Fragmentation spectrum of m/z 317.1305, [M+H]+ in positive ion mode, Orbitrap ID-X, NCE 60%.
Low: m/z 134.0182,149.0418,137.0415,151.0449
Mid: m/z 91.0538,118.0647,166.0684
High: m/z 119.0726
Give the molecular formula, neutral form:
C17H20N2O2S
What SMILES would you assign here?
CSc1ccc(C(O)CNC(=O)NCc2ccccc2)cc1
